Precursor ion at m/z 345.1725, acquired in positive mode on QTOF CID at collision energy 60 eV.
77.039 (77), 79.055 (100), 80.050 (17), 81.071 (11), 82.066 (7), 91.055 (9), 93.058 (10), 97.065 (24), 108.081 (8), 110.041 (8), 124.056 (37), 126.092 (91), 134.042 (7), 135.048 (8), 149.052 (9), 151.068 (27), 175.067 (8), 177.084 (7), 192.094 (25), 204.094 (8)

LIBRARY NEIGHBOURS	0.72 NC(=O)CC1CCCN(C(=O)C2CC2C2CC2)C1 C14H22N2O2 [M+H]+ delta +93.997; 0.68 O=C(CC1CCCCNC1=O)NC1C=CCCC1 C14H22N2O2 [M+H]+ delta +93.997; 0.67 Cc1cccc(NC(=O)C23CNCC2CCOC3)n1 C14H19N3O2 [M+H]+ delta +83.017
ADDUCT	[M+H]+
CANDIDATE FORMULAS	C15H30F2O2S2 (-0.9 ppm), C18H21FN4O2 (+1.1 ppm), C16H26FN2O3P (-3.7 ppm), C12H26ClFN4O4 (+7.4 ppm); 52 CHNOPSFCl formulas within 10 ppm
FORMULA	C18H21FN4O2
PRECURSOR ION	C18H22FN4O2+
SMILES	Cc1cc(NC(=O)CN2CC3C(CO)C3C2)n(-c2ccc(F)cc2)n1
